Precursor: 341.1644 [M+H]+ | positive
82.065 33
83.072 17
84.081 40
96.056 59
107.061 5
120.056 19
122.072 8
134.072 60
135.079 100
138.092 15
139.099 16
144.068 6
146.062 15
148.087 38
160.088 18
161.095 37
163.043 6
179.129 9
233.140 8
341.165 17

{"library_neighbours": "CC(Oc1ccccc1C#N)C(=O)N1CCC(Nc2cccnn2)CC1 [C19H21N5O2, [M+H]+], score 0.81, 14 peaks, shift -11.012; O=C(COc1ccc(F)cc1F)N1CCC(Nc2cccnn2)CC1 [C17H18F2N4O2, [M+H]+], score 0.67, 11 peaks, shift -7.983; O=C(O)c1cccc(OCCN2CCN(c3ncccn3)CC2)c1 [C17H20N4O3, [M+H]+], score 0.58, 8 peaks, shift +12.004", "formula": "C15H24N4O3S", "precursor_ion": "C15H25N4O3S+", "diagnostic_ions": "84.081 = tetrahydropyridinium (piperidine type)", "smiles": "CCCS(=O)(=O)C(C)C(=O)N1CCC(Nc2cccnn2)CC1", "instrument": "Bruker timsTOF Pro 2", "collision_energy": "40 eV", "ccs": "174.6"}
